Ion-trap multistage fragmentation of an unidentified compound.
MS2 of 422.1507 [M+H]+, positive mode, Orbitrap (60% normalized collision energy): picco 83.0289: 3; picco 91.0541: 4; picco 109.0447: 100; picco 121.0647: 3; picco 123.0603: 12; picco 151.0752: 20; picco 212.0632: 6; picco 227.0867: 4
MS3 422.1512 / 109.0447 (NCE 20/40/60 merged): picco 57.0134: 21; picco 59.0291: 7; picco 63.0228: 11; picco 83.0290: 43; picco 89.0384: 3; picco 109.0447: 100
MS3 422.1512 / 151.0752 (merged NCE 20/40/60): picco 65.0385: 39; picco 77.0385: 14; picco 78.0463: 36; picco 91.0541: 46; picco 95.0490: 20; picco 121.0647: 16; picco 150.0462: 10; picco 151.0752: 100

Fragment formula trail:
C23H21FN3O4+, minus C16H15N3O4 gives C7H6F+
C23H21FN3O4+, minus C14H10FN3O2 gives C9H11O2+
1. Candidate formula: C23H20FN3O4
2. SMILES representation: COc1cc(Cn2c(=O)n(Cc3ccc(F)cc3)c(=O)c3ncccc32)cc(OC)c1
